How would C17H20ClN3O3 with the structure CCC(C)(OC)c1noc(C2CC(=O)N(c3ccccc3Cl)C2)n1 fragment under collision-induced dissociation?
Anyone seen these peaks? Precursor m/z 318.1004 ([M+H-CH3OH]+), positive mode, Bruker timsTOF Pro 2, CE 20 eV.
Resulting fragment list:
# over 30%
194.0374 [C10H9ClNO+] 140.0271 [C7H7ClN+]
# 5 to 30%
318.1013 [C16H17ClN3O2+] 222.0326 97.0767 [C5H9N2+]
Collision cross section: 174.1
